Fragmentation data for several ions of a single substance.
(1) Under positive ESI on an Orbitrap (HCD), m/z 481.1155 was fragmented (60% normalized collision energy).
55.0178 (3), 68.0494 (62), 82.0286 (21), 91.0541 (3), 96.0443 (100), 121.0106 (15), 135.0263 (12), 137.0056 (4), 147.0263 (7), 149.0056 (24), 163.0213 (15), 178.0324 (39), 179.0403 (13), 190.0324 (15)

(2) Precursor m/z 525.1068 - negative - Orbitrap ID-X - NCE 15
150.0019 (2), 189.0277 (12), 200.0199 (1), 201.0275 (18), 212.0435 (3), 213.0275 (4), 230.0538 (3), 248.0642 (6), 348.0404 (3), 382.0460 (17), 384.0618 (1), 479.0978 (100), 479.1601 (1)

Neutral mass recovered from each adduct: 480.1082 from 481.1155 as [M+H]+, 480.1086 from 525.1068 as [M+HCOO]-.
Question: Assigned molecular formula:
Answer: C21H19F3N4O4S
Question: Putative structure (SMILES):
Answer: Cc1cc(CSc2ccccc2C(=O)NCCNc2ccc(C(F)(F)F)cc2[N+](=O)[O-])on1
